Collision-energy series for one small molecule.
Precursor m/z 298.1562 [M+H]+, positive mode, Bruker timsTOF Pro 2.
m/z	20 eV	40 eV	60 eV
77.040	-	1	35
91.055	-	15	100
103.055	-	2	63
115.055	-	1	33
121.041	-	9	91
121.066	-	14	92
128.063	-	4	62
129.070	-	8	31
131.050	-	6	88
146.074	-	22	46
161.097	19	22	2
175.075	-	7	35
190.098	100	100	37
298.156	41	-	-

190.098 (C10H12N3O+) dominates at low energy and 91.055 (C7H7+) at high energy.
1. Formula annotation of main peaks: 190.098 C10H12N3O+; 161.097 C11H13O+; 146.074 C8H8N3+; 131.050 C9H7O+; 129.070 C10H9+; 128.063 C10H8+; 121.066 C8H9O+; 121.041 C6H5N2O+
2. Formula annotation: C17H19N3O2
3. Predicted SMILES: c1cc(C2CCCN2c2cc(C(N)=O)ccn2)ccc1OC
4. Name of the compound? 2-[2-(4-methoxyphenyl)pyrrolidin-1-yl]pyridine-4-carboxamide
